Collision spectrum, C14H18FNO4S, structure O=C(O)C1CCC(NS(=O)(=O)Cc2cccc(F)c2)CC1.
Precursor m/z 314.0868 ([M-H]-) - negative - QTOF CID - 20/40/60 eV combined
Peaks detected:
79.957;85 95.030;179 126.093;150 142.088;999 234.129;102
314.086;938
